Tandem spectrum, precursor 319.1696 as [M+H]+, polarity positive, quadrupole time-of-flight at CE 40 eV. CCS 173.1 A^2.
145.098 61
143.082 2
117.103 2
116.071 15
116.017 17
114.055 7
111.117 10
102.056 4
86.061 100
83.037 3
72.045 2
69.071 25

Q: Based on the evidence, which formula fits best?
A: C14H26N2O4S
Q: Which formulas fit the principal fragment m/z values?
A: 145.098 C6H13N2O2+, 116.071 C5H10NO2+, 116.017 C4H6NOS+, 114.055 C5H8NO2+, 111.117 C8H15+, 102.056 C4H8NO2+, 86.061 C4H8NO+, 69.071 C5H9+
Q: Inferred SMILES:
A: CNC(=O)C1CN(S(=O)(=O)C2CC(C)CC(C)C2)CCO1
Q: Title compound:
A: 4-[(3,5-dimethylcyclohexyl)sulfonyl]-N-methylmorpholine-2-carboxamide
